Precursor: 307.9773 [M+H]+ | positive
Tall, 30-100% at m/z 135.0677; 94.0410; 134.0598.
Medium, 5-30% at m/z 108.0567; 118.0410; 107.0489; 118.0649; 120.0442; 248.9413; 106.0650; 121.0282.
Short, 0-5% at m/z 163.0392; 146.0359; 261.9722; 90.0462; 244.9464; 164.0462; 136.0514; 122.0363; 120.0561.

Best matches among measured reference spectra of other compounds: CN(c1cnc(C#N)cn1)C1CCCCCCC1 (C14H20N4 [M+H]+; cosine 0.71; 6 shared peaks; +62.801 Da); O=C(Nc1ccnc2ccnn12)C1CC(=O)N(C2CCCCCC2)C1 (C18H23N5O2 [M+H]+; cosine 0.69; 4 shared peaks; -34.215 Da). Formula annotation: C9H10INO3. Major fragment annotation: 135.0677 C8H9NO+, 134.0598 C8H8NO+, 94.0410 C6H6O+. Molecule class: Carboxylic acids and derivatives / Amino acids, peptides, and analogues. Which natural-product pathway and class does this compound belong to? Amino acids and Peptides; Small peptides; Aminoacids. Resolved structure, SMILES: NC(Cc1ccc(O)c(I)c1)C(=O)O. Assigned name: 3-Iodo-L-tyrosine. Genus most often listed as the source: Homo. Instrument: Orbitrap ID-X. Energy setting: 60% (normalized).
